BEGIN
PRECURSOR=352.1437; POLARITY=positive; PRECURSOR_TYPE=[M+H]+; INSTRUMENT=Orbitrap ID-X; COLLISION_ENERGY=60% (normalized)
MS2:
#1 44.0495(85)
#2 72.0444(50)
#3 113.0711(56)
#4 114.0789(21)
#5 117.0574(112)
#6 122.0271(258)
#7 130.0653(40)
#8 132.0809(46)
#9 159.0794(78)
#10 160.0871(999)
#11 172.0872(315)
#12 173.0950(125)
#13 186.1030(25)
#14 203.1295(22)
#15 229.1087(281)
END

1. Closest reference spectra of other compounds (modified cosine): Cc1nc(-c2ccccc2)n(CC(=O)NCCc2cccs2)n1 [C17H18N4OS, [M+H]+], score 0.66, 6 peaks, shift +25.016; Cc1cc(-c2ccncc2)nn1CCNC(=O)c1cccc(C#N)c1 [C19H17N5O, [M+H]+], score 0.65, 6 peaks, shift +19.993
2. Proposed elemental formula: C15H21N5O3S
3. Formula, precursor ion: C15H22N5O3S+
4. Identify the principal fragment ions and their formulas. 229.1087 C12H13N4O+; 172.0872 C10H10N3+; 160.0871 C9H10N3+
5. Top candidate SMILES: Cc1cc(-c2ccncc2)nn1CCNC(=O)CN(C)S(C)(=O)=O
